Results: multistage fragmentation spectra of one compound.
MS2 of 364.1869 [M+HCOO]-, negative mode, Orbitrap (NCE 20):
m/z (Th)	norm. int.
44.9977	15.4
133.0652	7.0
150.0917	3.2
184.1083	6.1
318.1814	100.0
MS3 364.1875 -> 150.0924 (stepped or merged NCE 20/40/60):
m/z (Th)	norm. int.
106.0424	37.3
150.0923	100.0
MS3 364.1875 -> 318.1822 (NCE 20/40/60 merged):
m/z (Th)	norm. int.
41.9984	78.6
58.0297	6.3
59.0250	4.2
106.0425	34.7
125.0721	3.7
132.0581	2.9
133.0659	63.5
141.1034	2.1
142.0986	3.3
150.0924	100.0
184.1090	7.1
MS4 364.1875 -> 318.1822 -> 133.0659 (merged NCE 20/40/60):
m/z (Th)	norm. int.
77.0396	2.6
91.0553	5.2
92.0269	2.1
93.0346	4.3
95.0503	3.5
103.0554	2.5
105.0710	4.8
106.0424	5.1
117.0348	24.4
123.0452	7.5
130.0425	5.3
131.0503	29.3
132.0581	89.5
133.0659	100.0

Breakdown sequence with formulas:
C18H26N3O5- -(C9H14N2O4)-> C9H12NO-
C18H26N3O5- -(CH2O2)-> C17H24N3O3- -(C8H15N3O2)-> C9H9O-
1. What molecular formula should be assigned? C17H25N3O3
2. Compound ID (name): 1-(1-acetylpiperidin-4-yl)-3-[1-(4-hydroxyphenyl)propan-2-yl]urea
3. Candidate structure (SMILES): CC(=O)N1CCC(NC(=O)NC(C)Cc2ccc(O)cc2)CC1
